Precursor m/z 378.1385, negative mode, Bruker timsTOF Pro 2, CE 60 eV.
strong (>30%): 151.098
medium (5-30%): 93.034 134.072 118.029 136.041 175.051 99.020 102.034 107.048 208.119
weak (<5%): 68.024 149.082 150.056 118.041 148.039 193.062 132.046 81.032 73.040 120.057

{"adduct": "[M-H]-", "neutral_mass": "379.1456", "candidate_formulas": "C17H19F2N5O3 (+0.5 ppm), C19H26ClN3OS (-7.2 ppm), C16H29NO5S2 (-7.8 ppm), C12H26FNO11 (-8.5 ppm); 92 CHNOPSFCl formulas within 10 ppm", "formula": "C17H19F2N5O3", "fragments": "151.098 C7H11N4-, 134.072 C7H8N3-, 93.034 C6H5O-", "smiles": "O=C(NCC(=O)N1CCCCC1c1nc[nH]n1)c1ccccc1OC(F)F"}
